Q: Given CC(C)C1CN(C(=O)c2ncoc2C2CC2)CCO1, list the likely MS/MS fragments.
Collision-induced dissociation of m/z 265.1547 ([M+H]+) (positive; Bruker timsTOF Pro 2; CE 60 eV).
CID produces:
{"masses": [69.034, 78.034, 80.050, 82.030, 94.029, 94.042, 96.009, 107.025, 107.061, 108.045, 135.055, 136.039], "heights": [33, 31, 100, 2, 12, 2, 3, 7, 5, 96, 6, 10], "ion": ["C4H5O+", "C5H4N+", "C5H6N+", "C4H4NO+", "C5H4NO+", "C6H6O+", "C4H2NO2+", "C5H3N2O+", "C6H7N2+", "C6H6NO+", "C7H7N2O+", "C7H6NO2+"]}
Ion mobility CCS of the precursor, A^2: 160.1
